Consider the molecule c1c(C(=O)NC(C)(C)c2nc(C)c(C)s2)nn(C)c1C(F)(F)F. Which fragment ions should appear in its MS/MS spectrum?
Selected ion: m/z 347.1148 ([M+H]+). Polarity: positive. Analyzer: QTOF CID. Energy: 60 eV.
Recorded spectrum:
154.0688	100	C8H12NS+
87.0270	36
114.0378	18
126.0378	5
85.0113	5
177.0276	4	C6H4F3N2O+
